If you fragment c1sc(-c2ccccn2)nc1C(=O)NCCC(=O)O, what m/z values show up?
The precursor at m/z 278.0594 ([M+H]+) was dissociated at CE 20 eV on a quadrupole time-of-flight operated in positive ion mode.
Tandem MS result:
Mz = np.array([161.0169, 188.0283, 189.0121, 206.0386, 207.0226, 218.0386, 260.0494, 278.0602])
ab = np.array([2, 5, 100, 34, 12, 70, 26, 19])
CCS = 159.9
